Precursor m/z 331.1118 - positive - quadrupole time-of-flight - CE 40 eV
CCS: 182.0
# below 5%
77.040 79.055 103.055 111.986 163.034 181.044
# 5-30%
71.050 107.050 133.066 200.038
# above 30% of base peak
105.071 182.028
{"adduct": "[M+H]+", "neutral_mass": "330.1038", "candidate_formulas": "C17H18N2O3S (+2.2 ppm), C15H20FO5P (+3.9 ppm), C8H23N6O2PS2 (-4.9 ppm); 74 CHNOPSFCl formulas within 10 ppm", "formula": "C17H18N2O3S", "fragments": "182.028 C8H8NO2S+, 133.066 C9H9O+, 105.071 C8H9+", "rdbe": "10", "smiles": "O=C(NC1COc2ccccc2C1)c1csc(C2CCCO2)n1"}
